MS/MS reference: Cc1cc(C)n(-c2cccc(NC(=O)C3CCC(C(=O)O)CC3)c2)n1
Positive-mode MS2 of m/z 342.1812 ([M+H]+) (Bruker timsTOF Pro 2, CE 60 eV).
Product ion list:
above 30% of base peak: [132.0685; 81.0701 [C6H9+]; 79.0544 [C6H7+]]
5-30%: [188.1182 [C11H14N3+]; 173.0946; 148.0881; 147.0887; 130.0655 [C9H8N+]]
